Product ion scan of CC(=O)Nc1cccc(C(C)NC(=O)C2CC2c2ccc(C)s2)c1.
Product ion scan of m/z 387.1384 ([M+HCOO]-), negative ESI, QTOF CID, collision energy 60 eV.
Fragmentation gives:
strong (>30%): 118.0664 [C8H8N-] 137.0432 [C8H9S-] 160.0773 [C10H10NO-]
medium (5-30%): 92.0507 [C6H6N-] 96.0044 [C5H4S-] 109.0111 [C6H5S-] 122.0197 [C7H6S-] 133.0772 [C8H9N2-] 134.0610 [C8H8NO-] 161.0724 [C9H9N2O-]
weak (<5%): 119.0612 135.0293 [C8H7S-] 136.0352 [C8H8S-] 144.0447 [C9H6NO-] 163.0226 [C9H7OS-] 180.0501 [C9H10NOS-]
